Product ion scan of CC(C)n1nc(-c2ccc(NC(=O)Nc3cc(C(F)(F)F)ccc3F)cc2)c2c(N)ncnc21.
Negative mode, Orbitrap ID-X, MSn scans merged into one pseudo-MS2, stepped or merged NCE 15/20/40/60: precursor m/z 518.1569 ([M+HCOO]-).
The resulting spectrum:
Tall (> 30 %) | 293.115; 251.068
Medium (5–30 %) | 224.057; 178.028; 472.150 [C22H18F4N7O-]; 249.052; 224.081; 250.060; 267.135 [C14H15N6-]
Short (≤ 5 %) | 209.046
